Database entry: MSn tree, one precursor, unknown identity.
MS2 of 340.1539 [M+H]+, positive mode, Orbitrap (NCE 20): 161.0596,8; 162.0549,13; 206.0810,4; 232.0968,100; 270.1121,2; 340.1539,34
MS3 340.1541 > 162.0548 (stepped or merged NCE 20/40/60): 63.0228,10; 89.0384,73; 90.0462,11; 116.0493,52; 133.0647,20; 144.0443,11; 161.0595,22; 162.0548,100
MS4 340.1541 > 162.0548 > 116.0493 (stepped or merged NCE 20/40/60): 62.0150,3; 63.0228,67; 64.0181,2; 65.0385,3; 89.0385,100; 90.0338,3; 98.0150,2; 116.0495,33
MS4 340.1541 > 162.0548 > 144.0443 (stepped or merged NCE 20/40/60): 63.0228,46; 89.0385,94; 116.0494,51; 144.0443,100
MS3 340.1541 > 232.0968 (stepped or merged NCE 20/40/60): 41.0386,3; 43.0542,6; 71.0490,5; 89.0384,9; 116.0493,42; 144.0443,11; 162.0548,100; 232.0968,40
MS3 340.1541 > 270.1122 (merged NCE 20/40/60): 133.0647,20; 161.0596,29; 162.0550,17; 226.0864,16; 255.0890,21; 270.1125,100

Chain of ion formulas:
C20H22NO4+ -(C11H14O2)-> C9H8NO2+ -(CH2O2)-> C8H6N+
C20H22NO4+ -(C11H14O2)-> C9H8NO2+ -(H2O)-> C9H6NO+
C20H22NO4+ -(C7H8O)-> C13H14NO3+
C20H22NO4+ -(C4H6O)-> C16H16NO3+
FORMULA: C20H21NO4
SMILES: CCCC(=O)Nc1ccc2c(c1)C(=O)CC(c1ccc(OC)cc1)O2
